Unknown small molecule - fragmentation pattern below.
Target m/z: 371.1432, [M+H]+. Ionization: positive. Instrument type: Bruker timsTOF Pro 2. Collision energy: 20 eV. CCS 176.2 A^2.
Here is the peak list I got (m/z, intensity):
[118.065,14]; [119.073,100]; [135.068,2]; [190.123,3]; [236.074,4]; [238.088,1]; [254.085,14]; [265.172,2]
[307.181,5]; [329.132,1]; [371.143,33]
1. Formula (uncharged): C20H22N2O3S
2. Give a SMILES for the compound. CC(=O)N1CCc2ccc(S(=O)(=O)N3CCc4ccccc43)cc2CC1
